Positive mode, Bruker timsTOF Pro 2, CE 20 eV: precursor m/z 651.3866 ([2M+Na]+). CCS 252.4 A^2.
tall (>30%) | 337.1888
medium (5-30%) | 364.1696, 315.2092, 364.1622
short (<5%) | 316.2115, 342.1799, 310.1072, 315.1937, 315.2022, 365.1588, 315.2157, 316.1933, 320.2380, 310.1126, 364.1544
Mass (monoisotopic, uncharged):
314.1994
Best-fit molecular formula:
C19H26N2O2
